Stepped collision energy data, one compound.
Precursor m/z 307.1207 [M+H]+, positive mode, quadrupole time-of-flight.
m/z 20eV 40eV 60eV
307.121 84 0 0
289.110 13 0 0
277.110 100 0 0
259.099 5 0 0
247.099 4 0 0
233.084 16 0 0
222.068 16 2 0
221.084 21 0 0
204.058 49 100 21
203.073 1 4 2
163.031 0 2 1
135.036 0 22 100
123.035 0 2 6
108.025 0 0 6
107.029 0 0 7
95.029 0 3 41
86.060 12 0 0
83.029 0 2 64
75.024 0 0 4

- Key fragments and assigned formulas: 289.110 C14H14FN4O2+; 277.110 C13H14FN4O2+; 233.084 C11H10FN4O+; 221.084 C10H10FN4O+; 204.058 C10H7FN3O+; 95.029 C6H4F+; 86.060 C4H8NO+
- Which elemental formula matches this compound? C14H15FN4O3
- Output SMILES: Cc1nc(C(=O)NCC2COCO2)nn1-c1ccc(F)cc1
